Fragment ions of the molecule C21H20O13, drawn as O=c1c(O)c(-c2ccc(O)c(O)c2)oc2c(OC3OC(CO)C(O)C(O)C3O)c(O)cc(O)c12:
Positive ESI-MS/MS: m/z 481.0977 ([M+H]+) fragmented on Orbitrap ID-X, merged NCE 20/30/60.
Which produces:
peak_mz | norm. int. | label
--- | --- | ---
137.023 | 3.0 | 
169.013 | 5.4 | 
245.044 | 3.4 | 
273.040 | 3.8 | C14H9O6+
301.034 | 2.0 | C15H9O7+
319.045 | 100.0 | C15H11O8+
481.098 | 14.9 | C21H21O13+
